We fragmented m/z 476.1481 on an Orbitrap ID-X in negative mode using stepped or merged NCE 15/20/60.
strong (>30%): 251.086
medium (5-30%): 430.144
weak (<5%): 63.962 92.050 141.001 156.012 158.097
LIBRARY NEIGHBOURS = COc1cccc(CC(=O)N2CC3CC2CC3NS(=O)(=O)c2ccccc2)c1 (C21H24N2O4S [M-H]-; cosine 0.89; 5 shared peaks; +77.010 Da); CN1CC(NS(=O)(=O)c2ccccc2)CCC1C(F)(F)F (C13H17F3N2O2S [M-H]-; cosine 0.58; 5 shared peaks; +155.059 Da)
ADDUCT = [M+HCOO]-
CANDIDATE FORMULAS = C27H20F3NO (+0.5 ppm), C23H27FNO2PS (+3.4 ppm), C21H25N3O5S (-3.7 ppm), C14H25ClF3N7OS (+4.0 ppm), C17H31Cl2NO7 (+5.0 ppm); 92 CHNOPSFCl formulas within 5 ppm
FORMULA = C21H25N3O5S
NEUTRAL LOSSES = CH2O2 (formic acid from the adduct) to 430.144
GROUPS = methoxy, sulfonamide, urea, benzene ring, piperidine, pyrrolidine
SMILES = COc1cc(NC(=O)N2CC3CC2CC3NS(=O)(=O)c2ccccc2)cc(OC)c1
